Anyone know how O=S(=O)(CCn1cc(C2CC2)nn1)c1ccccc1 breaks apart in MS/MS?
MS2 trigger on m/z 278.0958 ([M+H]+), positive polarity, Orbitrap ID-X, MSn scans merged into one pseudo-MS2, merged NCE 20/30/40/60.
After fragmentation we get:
- big peaks, 30-100%: 51.0230 / 77.0385 [C6H5+] / 90.9848 [C2H3O2S+] / 95.0490 / 110.0712 [C5H8N3+] / 141.0004 [C6H5O2S+] / 169.0318 [C8H9O2S+] / 278.0959 [C13H16N3O2S+]
- mid-size peaks, 5-30%: 53.0385 / 55.0542 / 67.0416 / 79.0541 [C6H7+] / 97.0106 [C5H5S+] / 105.0446 [C6H5N2+] / 125.0055 [C6H5OS+] / 136.0869 [C7H10N3+]
